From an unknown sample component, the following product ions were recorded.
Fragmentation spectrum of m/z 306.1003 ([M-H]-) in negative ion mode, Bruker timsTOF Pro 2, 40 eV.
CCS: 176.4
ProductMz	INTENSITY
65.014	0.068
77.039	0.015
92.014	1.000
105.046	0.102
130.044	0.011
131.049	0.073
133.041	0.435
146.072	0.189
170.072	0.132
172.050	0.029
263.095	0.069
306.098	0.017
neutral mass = 307.1069
precursor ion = C16H12N5O2-
formula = C16H13N5O2
rdbe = 13
groups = amide; benzene ring; furan; pyrazole
smiles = Cn1ncc2c(NC(=O)c3cc(-c4ccco4)[nH]n3)cccc21
